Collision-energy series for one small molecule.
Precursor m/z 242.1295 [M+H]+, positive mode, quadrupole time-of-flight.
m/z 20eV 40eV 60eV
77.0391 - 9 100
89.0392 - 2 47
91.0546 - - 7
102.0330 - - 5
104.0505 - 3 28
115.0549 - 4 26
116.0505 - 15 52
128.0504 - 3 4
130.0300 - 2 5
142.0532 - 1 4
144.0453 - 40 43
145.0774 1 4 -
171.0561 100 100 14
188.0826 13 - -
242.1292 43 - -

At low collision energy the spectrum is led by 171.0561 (C10H7N2O+); at high energy, 77.0391 (C6H5+) takes over.
1. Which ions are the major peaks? 188.0826 C10H10N3O+, 171.0561 C10H7N2O+, 77.0391 C6H5+
2. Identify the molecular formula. C14H15N3O
3. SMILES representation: O=C(NCC1CC1)c1c[nH]nc1-c1ccccc1
